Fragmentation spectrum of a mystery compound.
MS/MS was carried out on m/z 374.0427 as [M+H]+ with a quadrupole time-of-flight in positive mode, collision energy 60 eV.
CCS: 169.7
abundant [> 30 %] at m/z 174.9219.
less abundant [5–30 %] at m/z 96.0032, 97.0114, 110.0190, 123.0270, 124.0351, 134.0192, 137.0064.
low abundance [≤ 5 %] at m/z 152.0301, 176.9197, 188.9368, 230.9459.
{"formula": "C15H20BrNO3S", "smiles": "CC(CN(C(=O)CCCc1ccc(Br)s1)C1CC1)C(=O)O", "name": "3-[4-(5-bromothiophen-2-yl)-N-cyclopropylbutanamido]-2-methylpropanoic acid"}
